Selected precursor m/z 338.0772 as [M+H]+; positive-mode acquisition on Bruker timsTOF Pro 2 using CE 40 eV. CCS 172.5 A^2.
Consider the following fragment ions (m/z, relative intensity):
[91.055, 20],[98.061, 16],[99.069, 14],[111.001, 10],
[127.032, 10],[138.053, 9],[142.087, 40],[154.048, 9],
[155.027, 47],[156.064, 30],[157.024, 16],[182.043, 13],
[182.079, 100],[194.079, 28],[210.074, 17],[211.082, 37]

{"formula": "C14H15ClF3NO3", "smiles": "CC(Oc1cccc(Cl)c1)C(=O)N1CCC(O)(C(F)(F)F)C1"}
